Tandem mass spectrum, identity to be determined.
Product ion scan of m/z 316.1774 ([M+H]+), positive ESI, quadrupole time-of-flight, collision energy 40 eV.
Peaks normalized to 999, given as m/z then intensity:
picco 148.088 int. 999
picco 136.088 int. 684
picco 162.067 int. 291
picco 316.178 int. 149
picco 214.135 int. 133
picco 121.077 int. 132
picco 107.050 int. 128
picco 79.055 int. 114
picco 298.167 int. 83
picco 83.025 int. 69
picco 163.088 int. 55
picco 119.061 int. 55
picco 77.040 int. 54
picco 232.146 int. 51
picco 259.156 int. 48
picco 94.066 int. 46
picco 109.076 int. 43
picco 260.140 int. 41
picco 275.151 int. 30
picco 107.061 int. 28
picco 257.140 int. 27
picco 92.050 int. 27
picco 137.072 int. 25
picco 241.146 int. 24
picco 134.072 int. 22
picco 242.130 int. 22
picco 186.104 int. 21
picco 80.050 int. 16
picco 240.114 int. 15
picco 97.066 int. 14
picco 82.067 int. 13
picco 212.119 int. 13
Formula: C16H21N5O2
Annotated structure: Cc1noc(C2CC(O)C(CNc3ncnc4c3CCC4)C2)n1
